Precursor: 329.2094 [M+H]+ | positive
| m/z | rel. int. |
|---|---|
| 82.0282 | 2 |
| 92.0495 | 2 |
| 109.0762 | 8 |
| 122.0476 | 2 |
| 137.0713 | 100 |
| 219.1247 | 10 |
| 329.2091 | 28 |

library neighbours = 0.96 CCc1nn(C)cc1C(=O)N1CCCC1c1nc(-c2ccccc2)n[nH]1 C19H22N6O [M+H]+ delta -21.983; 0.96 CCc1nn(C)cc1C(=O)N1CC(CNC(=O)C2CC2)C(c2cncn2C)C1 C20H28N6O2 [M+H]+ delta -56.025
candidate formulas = C9H26ClFN10 (+2.1 ppm), C17H24N6O (+2.9 ppm), C11H26F2N6O3 (-4.0 ppm), C16H31F3OS (-8.1 ppm); 24 CHNOPSFCl formulas within 10 ppm
formula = C17H24N6O
precursor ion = C17H25N6O+
fragments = 219.1247 C11H15N4O+; 137.0713 C7H9N2O+; 109.0762 C6H9N2+
groups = amide, piperidine, pyrazole
smiles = CCc1nn(C)cc1C(=O)N1CCCC(c2n[nH]c(C3CC3)n2)C1
instrument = Bruker timsTOF Pro 2
collision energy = stepped 20/40/60 eV
ccs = 179.0
